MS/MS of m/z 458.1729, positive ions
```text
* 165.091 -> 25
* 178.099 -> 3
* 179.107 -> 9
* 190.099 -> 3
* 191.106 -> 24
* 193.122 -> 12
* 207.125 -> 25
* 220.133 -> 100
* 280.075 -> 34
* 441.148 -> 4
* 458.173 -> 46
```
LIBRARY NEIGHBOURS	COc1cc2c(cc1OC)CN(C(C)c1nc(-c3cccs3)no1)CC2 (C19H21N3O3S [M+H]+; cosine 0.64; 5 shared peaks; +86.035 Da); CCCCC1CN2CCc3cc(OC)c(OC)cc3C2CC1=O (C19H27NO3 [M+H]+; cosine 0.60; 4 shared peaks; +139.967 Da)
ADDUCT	[M+H]+
FORMULA	C23H27N3O5S
RDBE	12
GROUPS	ester, methoxy, tertiary amine, benzene ring, thiophene, pyrimidine
SMILES	CCOC(=O)c1sc2nc(CN3CCc4cc(OC)c(OC)cc4C3C)[nH]c(=O)c2c1C
INSTRUMENT	Orbitrap ID-X
COLLISION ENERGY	NCE 30
